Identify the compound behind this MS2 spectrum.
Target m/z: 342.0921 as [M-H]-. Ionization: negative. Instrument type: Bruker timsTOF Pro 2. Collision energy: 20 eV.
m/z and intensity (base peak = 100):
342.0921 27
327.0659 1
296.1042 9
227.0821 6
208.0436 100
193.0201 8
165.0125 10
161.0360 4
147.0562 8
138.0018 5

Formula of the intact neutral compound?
C17H17N3O3S
Molecular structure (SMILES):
COc1ccc(NC(=O)C2CSCN2C(=O)c2ccncc2)cc1
